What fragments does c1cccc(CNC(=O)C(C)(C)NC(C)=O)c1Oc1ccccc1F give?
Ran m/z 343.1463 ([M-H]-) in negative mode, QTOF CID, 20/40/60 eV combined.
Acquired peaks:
# mass/charge	Int.
93.0352	4
101.0728	15
110.0418	9
111.0258	100
187.0574	11
195.0942	11
301.1363	55
343.1473	65
